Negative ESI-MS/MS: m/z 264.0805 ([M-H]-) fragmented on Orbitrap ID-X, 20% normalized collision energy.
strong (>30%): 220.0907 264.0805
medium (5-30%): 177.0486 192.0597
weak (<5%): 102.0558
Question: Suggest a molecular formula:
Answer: C12H15N3O2S
Question: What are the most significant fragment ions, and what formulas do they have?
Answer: 220.0907 C11H14N3S-, 192.0597 C9H10N3S-, 177.0486 C9H9N2S-
Question: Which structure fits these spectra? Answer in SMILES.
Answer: Cc1nc(NC(C)C(=O)O)c2c(C)c(C)sc2n1
